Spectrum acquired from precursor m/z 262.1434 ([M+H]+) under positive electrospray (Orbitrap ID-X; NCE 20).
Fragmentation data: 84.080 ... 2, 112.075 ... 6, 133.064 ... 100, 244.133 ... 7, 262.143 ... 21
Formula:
C15H19NO3
Enter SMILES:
Cc1cc(C)cc(C(=O)N2CCCC(C(=O)O)C2)c1
